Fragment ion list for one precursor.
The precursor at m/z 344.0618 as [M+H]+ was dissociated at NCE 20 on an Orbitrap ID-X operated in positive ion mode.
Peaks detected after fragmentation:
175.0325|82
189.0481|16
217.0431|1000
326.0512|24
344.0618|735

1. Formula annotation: C17H14ClN3OS
2. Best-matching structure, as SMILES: O=C(CSc1ncc(-c2ccccc2)[nH]1)Nc1cccc(Cl)c1
